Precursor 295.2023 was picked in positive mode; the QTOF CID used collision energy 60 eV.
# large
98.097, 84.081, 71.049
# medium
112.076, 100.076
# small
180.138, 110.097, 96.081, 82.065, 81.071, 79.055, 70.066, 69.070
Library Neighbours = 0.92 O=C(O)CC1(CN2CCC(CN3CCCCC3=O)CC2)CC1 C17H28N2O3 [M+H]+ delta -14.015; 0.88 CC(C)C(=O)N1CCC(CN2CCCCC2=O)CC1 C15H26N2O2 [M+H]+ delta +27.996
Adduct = [M+H]+
Candidate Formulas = C16H26N2O3 (+2.3 ppm), C10H27N6O2P (+5.8 ppm), C13H30N2O3S (-9.1 ppm); 13 CHNOPSFCl formulas within 10 ppm
Formula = C16H26N2O3
Smiles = O=C1CCCCN1CC1CCN(C(=O)C2CCCO2)CC1
